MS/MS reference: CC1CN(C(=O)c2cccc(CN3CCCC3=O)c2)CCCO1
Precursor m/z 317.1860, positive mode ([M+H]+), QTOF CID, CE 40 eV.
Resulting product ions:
91.0548 96 C7H7+
98.0608 29 C5H8NO+
119.0498 999 C8H7O+
146.0975 27 C10H12N+
174.0920 70 C11H12NO+
202.0866 520 C12H12NO2+
CCS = 174.6
